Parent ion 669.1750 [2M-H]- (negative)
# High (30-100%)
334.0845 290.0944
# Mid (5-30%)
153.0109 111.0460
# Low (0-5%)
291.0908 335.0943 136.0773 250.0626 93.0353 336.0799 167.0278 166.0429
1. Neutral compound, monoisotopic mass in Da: 335.0924
2. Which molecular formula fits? C17H18ClNO4
3. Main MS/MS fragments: 334.0845 C17H17ClNO4-; 290.0944 C16H17ClNO2-; 153.0109 C8H6ClO-
4. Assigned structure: c1(C(C)N2CCOC(c3ccc(Cl)cc3)C2)ccc(C(=O)O)o1
5. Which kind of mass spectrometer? Bruker timsTOF Pro 2
6. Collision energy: 20/40/60 eV combined
7. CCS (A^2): 256.1
